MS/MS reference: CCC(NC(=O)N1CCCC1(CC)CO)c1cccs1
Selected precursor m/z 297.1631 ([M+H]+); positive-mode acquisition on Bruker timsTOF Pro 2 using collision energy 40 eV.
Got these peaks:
peaks <- data.frame(productMz = c(71.0497, 91.0548, 95.0860, 97.0111, 112.1124, 113.0964, 125.0423, 130.1230, 156.1024),
  h = c(5, 5, 17, 100, 16, 10, 76, 13, 4))
